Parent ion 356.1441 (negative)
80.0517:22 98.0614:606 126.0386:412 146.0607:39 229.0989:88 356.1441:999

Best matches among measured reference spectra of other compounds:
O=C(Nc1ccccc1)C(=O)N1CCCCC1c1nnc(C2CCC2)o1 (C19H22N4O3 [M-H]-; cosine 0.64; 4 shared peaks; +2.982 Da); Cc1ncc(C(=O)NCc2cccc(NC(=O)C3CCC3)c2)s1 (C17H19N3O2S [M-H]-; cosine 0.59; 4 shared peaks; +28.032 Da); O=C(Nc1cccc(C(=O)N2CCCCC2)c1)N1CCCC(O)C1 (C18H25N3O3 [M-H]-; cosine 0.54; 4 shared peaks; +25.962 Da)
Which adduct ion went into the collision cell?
[M-H]-
Candidate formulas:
C19H23N3O2S (+0.8 ppm), C9H24FN9OS2 (-4.3 ppm), C13H23ClF3N5O (-8.2 ppm); 66 CHNOPSFCl formulas within 10 ppm
Top-ranked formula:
C19H23N3O2S
Predicted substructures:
amide; benzene ring; thiazole
Give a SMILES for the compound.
CCCc1ncc(C(=O)Nc2ccc(CN(C(C)=O)C3CC3)cc2)s1
Instrument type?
Bruker timsTOF Pro 2
Collision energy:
20/40/60 eV combined
Collision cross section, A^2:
200.3
